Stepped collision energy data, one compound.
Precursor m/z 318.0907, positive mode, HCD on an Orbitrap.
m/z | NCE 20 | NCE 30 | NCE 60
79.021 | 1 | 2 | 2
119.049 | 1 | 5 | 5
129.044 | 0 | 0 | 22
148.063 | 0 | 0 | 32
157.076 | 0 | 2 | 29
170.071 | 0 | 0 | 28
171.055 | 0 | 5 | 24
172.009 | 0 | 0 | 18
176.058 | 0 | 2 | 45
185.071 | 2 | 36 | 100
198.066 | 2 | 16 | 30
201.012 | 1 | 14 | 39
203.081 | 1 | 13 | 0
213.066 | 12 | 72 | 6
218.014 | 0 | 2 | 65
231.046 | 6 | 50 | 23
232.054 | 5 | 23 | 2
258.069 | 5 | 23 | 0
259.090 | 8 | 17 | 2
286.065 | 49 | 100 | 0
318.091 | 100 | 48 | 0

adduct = [M+H]+
formula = C15H15N3O3S
smiles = COC(=O)C(C)Sc1nc2c([nH]c3ccccc32)c(=O)n1C
